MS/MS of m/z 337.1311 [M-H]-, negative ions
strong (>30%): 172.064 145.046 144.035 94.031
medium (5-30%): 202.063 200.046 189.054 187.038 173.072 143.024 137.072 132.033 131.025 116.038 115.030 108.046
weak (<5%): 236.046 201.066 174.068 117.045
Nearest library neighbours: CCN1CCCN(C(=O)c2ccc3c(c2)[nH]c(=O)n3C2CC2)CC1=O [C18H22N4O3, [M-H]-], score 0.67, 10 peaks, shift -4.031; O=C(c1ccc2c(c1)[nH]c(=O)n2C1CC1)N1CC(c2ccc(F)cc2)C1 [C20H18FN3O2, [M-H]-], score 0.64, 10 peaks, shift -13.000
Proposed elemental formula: C18H18N4O3
Assign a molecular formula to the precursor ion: C18H17N4O3-
Molecular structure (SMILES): [nH]1c(=O)n(C2CC2)c2ccc(C(=O)N(C)Cc3cccc(=O)[nH]3)cc12
Instrument: Bruker timsTOF Pro 2
CE: 60 eV
Collision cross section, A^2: 179.0
